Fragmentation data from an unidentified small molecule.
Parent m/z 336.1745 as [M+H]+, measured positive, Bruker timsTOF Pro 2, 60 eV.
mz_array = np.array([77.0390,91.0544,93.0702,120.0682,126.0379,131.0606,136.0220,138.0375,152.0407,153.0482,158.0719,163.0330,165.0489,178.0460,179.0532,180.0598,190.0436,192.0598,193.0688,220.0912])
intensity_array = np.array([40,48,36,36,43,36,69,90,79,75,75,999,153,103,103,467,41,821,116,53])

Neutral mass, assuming [M+H]+: 336.1745 - 1.0073 = 335.1672 Da.
Entry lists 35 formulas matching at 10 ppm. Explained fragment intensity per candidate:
C17H25N3O2S +1.4 ppm, 100%
C16H27ClFNO3 +2.6 ppm, 78%
C15H27FNO4P +3.1 ppm, 76%
C8H24F2N7O3P +7.7 ppm, 75%
C13H21N9S +9.4 ppm, 91%
C17H25N3O2S (+1.4 ppm, RDBE 7) gives the best fit to the product ions.
Annotated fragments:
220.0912 C11H14N3S+, loss of C6H12O2
192.0598 C9H10N3S+, loss of C8H16O2
190.0436 C9H8N3S+, loss of C8H18O2
180.0598 C8H10N3S+, loss of C9H16O2
165.0489 C8H9N2S+, loss of C9H17NO2
163.0330 C8H7N2S+, loss of C9H19NO2
93.0702 C7H9+, loss of C10H17N3O2S
91.0544 C7H7+, loss of C10H19N3O2S
77.0390 C6H5+, loss of C11H21N3O2S
Assign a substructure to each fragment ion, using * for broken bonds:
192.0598 *CNc1ncnc2sc(C)c(C)c12
190.0436 *CNc1ncnc2sc(C)c(C)c12
180.0598 *Nc1ncnc2sc(C)c(C)c12
165.0489 *c1ncnc2sc(C)c(C)c12
What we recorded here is 3-[1-({5,6-dimethylthieno[2,3-d]pyrimidin-4-yl}amino)-2-methylpropan-2-yl]oxan-3-ol, with formula C17H25N3O2S and SMILES Cc1sc2ncnc(NCC(C)(C)C3(O)CCCOC3)c2c1C.
